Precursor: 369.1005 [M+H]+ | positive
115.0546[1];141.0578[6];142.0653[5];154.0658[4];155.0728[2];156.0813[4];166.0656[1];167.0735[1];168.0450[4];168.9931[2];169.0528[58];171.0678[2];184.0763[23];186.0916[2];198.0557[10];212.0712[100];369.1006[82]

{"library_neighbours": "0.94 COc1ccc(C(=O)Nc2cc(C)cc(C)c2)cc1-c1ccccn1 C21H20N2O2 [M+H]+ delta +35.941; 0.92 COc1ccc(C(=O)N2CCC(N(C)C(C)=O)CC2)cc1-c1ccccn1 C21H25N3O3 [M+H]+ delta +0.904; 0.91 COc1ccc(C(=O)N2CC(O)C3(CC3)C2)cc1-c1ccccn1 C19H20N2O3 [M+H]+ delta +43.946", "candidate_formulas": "C20H17ClN2O3 (+1.2 ppm), C10H23ClF2N4O2S2 (+3.6 ppm), C11H10F2N10O3 (+7.3 ppm), C10H20F4N4O2S2 (-8.6 ppm), C8H23Cl2N6O4P (+10.0 ppm); 147 CHNOPSFCl formulas within 10 ppm", "formula": "C20H17ClN2O3", "fragments": "212.0712 C13H10NO2+; 198.0557 C12H8NO2+; 184.0763 C12H10NO+; 168.0450 C11H6NO+; 156.0813 C11H10N+; 154.0658 C11H8N+; 142.0653 C10H8N+; 141.0578 C10H7N+", "groups": "amide, methoxy, benzene ring, pyridine, aryl chloride", "smiles": "COc1ccc(Cl)cc1NC(=O)c1ccc(OC)c(-c2ccccn2)c1", "instrument": "Bruker timsTOF Pro 2", "collision_energy": "stepped 20/40/60 eV", "ccs": "195.5"}
